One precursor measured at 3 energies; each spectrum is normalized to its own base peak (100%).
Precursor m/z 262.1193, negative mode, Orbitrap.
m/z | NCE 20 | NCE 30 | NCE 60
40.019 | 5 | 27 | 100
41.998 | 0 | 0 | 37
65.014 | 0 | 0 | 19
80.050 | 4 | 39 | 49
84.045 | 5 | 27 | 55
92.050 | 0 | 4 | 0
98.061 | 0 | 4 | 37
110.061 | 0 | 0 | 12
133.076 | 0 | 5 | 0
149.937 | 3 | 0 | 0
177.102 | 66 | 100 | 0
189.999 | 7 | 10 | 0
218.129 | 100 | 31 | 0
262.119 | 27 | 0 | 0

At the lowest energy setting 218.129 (C12H16N3O-) is the base peak; at the highest, 40.019 (C2H2N-) is.
{"adduct": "[M-H]-", "fragments": "218.129 C12H16N3O-, 110.061 C6H8NO-, 98.061 C5H8NO-, 84.045 C4H6NO-, 80.050 C5H6N-, 65.014 C3HN2-, 41.998 CNO-, 40.019 C2H2N-", "formula": "C13H17N3O3", "smiles": "O=C(O)c1cc(C2CCN(C(=O)C3CC3)CC2)[nH]n1"}
